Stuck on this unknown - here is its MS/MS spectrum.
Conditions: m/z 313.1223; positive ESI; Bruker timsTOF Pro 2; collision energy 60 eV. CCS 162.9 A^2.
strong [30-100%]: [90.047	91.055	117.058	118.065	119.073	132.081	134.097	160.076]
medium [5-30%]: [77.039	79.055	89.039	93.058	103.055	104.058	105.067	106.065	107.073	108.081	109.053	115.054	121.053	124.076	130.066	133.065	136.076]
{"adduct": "[M+H]+", "formula": "C14H20N2O4S", "groups": "carboxylic acid; aniline nitrogen; sulfonamide; benzene ring; pyrrolidine", "smiles": "CN(c1cccc(CCC(=O)O)c1)S(=O)(=O)N1CCCC1"}
